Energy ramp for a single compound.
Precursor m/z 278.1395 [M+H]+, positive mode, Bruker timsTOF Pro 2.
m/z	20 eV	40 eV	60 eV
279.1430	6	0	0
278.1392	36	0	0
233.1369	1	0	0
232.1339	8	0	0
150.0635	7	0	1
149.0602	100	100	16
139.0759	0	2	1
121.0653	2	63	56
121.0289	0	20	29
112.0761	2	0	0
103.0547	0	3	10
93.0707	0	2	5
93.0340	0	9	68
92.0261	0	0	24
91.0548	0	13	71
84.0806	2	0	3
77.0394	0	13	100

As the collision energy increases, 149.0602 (C9H9O2+) gives way to 77.0394 (C6H5+) as the dominant ion.
fragments: 149.0602 C9H9O2+; 121.0653 C8H9O+; 121.0289 C7H5O2+; 103.0547 C8H7+; 93.0340 C6H5O+; 92.0261 C6H4O+; 91.0548 C7H7+; 77.0394 C6H5+
formula: C15H19NO4
smiles: C1CC(C)(C(=O)O)CN1C(=O)c1cccc(OCC)c1
